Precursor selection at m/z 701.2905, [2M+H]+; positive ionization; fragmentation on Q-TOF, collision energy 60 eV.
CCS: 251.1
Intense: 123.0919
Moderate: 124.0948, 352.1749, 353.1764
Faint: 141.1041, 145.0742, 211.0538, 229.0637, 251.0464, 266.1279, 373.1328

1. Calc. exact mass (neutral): 350.1413
2. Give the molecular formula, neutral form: C16H22N4O3S
3. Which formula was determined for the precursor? C32H45N8O6S2+
4. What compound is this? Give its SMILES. CSc1nc(C)c(CCC(=O)OCCc2c(C)n[nH]c2C)c(=O)[nH]1
